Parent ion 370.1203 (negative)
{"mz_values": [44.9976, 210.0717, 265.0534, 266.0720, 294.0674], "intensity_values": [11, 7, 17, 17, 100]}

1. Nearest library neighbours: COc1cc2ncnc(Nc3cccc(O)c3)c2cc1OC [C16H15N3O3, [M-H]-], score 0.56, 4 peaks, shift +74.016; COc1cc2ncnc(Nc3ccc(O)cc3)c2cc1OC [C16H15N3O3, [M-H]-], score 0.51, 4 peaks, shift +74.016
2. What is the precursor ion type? [M+HCOO]-
3. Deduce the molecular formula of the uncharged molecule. C18H16FN3O2
4. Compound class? Benzenoids > Phenol ethers > Anisoles
5. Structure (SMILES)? COc1cc2c(cc1OC)-c1[nH]nc(Nc3cccc(F)c3)c1C2
6. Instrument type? Orbitrap ID-X
7. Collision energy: NCE 60
